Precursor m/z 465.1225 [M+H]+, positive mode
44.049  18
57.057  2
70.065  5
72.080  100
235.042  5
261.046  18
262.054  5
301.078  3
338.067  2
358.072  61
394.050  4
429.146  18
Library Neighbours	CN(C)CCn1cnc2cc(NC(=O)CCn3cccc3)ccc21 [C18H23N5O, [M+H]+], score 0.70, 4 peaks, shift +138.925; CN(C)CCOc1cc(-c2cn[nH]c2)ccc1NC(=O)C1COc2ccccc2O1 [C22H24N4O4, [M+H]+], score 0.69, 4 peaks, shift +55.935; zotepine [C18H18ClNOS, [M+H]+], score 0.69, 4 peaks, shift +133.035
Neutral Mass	464.1151
Formula	C18H18ClF5N6O
Fragments	429.146 C18H18F5N6O+, 358.072 C14H9F5N5O+, 262.054 C11H6F2N5O+, 72.080 C4H10N+, 44.049 C2H6N+
Rdbe	10
Smiles	CNCCCOc1cc(F)c(-c2c(Cl)nc3ncnn3c2NC(C)C(F)(F)F)c(F)c1
Name	Cevipabulin
Instrument	Orbitrap ID-X
Collision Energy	NCE 45
